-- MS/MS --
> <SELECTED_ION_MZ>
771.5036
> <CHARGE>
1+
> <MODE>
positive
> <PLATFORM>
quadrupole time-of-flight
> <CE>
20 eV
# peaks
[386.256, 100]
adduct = [2M+H]+
formula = C21H31N5O2
fragments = 386.256 C21H32N5O2+
